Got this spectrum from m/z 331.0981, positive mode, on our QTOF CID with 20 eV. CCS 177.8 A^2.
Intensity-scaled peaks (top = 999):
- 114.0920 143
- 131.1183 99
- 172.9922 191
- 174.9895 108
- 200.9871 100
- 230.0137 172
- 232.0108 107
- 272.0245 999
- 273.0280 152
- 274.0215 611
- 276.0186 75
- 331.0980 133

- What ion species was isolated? [M+H]+
- Neutral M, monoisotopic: 330.0902
- Fragment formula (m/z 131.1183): C6H15N2O+
- Lost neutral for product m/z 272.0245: C3H9N
- Determine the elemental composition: C15H20Cl2N2O2
- What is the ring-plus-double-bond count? 6
- Enter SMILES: CC(C)NC(=O)CCNC(=O)C(C)c1c(Cl)cccc1Cl
